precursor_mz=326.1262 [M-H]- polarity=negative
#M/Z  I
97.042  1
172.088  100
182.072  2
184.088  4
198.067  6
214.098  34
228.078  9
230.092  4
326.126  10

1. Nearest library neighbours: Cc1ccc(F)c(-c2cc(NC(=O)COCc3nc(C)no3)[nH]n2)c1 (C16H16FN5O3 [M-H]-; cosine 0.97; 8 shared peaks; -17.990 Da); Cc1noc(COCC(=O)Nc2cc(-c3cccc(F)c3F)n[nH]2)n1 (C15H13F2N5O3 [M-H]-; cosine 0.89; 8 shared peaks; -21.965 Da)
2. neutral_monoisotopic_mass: 327.1331
3. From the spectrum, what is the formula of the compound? C16H17N5O3
4. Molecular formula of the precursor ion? C16H16N5O3-
5. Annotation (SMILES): Cc1noc(COCC(=O)Nc2cc(-c3ccccc3C)n[nH]2)n1
6. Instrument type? Bruker timsTOF Pro 2
7. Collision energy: 20/40/60 eV combined
8. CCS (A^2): 187.2
